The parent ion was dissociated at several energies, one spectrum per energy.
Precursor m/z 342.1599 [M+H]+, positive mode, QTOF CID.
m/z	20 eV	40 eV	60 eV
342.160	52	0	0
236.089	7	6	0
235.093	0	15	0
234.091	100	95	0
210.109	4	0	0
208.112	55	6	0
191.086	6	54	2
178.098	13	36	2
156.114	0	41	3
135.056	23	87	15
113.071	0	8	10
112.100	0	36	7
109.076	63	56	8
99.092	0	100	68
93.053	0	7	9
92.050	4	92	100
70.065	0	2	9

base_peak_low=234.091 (C8H16N3O3S+); base_peak_high=92.050 (C6H6N+)
1. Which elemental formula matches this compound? C14H23N5O3S
2. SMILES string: S(C)(=O)(=O)N1CCN(CCNC(=O)NCc2ccccn2)CC1
